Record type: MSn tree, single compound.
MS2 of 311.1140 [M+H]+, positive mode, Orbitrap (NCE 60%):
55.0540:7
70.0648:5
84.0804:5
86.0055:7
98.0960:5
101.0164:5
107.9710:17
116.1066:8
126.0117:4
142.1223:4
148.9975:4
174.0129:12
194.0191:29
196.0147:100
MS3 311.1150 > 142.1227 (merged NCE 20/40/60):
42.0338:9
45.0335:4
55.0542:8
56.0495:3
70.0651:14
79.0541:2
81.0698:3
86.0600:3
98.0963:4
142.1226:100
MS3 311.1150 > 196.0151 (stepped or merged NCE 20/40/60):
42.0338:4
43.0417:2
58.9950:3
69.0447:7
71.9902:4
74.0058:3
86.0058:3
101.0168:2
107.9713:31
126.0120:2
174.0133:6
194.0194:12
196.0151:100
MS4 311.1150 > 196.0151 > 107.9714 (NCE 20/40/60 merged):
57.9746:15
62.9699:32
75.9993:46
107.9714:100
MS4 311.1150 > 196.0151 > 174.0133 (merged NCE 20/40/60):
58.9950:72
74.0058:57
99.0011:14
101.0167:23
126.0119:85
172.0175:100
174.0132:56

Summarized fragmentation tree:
C11H18F3N4OS+ -(C3H2F3N3S)-> C8H16NO+
C11H18F3N4OS+ -(C6H13NO)-> C5H5F3N3S+
1. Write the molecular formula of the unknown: C11H17F3N4OS
2. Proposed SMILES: CC1(C)CN(CCNc2nc(C(F)(F)F)ns2)CCO1
